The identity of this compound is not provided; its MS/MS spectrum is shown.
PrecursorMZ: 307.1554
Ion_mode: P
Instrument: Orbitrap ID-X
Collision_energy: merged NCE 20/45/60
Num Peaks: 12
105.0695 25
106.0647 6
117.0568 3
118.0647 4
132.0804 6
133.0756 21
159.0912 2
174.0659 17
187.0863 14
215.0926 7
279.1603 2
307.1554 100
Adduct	[M+H]+
Formula	C18H18N4O
Smiles	Cc1ccc(Cc2n[nH]c(N(C)c3ccccc3)nc2=O)cc1
